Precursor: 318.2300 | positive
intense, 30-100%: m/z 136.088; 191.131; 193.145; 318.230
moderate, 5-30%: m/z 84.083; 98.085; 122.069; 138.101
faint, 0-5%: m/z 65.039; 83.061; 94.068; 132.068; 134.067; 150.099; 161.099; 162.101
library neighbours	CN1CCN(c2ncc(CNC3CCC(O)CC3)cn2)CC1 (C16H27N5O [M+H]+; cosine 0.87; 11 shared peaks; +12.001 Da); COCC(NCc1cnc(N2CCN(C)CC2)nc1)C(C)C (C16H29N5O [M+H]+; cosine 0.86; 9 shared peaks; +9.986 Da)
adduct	[M+H]+
neutral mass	317.2216
candidate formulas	C16H32ClN3O (-2.1 ppm), C17H27N5O (+3.7 ppm), C12H27F4N5 (+7.8 ppm), C16H31NO5 (+7.9 ppm); 8 CHNOPSFCl formulas within 10 ppm
formula	C17H27N5O
fragments	193.145 C10H17N4+; 136.088 C7H10N3+; 98.085 C5H10N2+
smiles	CN1CCN(c2ncc(CN3CCOCC34CCC4)cn2)CC1
instrument	Bruker timsTOF Pro 2
collision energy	20/40/60 eV combined
ccs	212.0
